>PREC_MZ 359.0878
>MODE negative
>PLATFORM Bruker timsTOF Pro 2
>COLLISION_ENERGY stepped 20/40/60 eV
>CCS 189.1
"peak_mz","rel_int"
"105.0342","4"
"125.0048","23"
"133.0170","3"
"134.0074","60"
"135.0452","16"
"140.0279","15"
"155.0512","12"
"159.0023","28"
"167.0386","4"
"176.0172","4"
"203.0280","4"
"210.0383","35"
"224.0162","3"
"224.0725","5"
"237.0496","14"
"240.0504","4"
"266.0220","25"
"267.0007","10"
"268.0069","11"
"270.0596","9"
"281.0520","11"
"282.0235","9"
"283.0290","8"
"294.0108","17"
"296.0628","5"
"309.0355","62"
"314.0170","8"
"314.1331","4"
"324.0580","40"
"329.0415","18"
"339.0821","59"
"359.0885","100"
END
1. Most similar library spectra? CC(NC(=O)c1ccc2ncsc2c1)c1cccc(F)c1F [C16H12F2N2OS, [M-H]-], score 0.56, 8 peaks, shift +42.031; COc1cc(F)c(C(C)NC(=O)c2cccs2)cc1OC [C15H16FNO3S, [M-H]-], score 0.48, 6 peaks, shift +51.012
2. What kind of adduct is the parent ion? [M-H]-
3. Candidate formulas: C11H17N6O6P (+1.0 ppm), C18H17FN2O3S (+1.9 ppm), C13H12F4N6O2 (-2.0 ppm), C22H17O3P (+9.8 ppm); 124 CHNOPSFCl formulas within 10 ppm
4. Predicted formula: C18H17FN2O3S
5. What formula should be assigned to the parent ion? C18H16FN2O3S-
6. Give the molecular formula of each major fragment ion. 339.0821 C18H15N2O3S-, 309.0355 C16H9N2O3S-, 134.0074 C7H4NS-
7. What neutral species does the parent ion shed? FH (hydrogen fluoride) to 339.0821
8. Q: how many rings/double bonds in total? 11
9. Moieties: amide, methoxy, benzene ring, thiazole, aryl fluoride
10. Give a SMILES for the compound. COc1cc(F)c(C(C)NC(=O)c2ccc3ncsc3c2)cc1OC
11. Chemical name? N-[1-(2-fluoro-4,5-dimethoxyphenyl)ethyl]-1,3-benzothiazole-6-carboxamide
